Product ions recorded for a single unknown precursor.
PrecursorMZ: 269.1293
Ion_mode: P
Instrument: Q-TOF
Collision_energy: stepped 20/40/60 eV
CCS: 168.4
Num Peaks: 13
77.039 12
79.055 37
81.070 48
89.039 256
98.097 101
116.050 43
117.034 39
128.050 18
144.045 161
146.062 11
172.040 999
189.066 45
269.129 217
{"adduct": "[M+H-H2O]+", "neutral_mass": "286.1317", "fragments": "172.040 C10H6NO2+; 144.045 C9H6NO+; 98.097 C6H12N+", "formula": "C16H18N2O3", "rdbe": "9", "smiles": "O=C(NCC1(O)CCCC1)c1c[nH]c(=O)c2ccccc12"}
